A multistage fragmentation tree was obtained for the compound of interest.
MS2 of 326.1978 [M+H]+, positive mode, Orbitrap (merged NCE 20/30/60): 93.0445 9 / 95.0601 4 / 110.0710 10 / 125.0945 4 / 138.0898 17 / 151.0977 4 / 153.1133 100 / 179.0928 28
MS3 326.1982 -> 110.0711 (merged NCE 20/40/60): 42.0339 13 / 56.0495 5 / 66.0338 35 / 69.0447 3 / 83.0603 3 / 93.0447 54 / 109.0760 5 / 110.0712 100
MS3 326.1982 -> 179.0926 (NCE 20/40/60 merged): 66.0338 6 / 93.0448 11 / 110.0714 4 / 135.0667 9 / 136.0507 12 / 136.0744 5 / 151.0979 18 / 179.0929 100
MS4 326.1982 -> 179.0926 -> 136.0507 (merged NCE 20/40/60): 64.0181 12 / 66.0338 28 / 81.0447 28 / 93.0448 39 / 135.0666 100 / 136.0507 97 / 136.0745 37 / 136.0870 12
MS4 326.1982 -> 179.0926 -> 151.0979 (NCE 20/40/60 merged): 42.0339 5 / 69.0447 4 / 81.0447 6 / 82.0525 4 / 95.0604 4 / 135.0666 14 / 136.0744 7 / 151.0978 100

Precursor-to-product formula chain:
C18H24N5O+ -(C13H16N2O)-> C5H8N3+
C18H24N5O+ -(C10H13N)-> C8H11N4O+ -(C2H5N)-> C6H6N3O+
C18H24N5O+ -(C10H13N)-> C8H11N4O+ -(CO)-> C7H11N4+
FORMULA	C18H23N5O
SMILES	Cc1cc(NC(=O)NC2Cc3ccccc3C2C)c(N(C)C)nn1
NAME	rac-1-[3-(dimethylamino)-6-methylpyridazin-4-yl]-3-[(1R,2S)-1-methyl-2,3-dihydro-1H-inden-2-yl]urea
